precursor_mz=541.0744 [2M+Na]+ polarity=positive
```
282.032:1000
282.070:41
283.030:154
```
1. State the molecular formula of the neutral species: C12H9N3O2S
2. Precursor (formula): C24H18N6NaO4S2+
3. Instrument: Bruker timsTOF Pro 2
4. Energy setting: 20 eV
